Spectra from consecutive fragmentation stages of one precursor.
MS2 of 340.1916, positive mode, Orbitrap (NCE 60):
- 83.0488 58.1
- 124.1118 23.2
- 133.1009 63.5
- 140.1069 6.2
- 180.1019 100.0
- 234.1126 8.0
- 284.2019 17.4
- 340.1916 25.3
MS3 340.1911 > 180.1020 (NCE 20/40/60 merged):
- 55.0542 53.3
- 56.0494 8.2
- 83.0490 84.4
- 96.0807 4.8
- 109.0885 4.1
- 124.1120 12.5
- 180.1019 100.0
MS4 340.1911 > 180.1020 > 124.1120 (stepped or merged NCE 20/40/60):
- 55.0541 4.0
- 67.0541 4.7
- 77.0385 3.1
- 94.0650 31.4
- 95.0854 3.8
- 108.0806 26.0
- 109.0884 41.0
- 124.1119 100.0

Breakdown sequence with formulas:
C21H26NO3+ -(C11H12O)-> C10H14NO2+ -(C2O2)-> C8H14N+
Question: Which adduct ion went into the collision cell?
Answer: [M+H]+
Question: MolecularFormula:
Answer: C21H25NO3
Question: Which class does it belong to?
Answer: Phenylquinolines
Question: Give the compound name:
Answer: 4-hydroxy-1,7,7-trimethyl-3-(2,4,6-trimethylphenyl)-6,8-dihydroquinoline-2,5-dione
Question: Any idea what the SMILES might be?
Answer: c1(-c2c(O)c3c(n(C)c2=O)CC(C)(C)CC3=O)c(C)cc(C)cc1C
